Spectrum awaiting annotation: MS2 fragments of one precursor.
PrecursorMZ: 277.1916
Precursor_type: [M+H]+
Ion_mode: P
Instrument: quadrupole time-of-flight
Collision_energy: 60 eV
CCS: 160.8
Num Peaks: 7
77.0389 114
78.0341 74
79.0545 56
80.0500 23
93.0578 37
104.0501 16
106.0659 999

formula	C16H24N2O2
smiles	O=C(CCc1ccncc1)N1CCCC(CCO)CC1
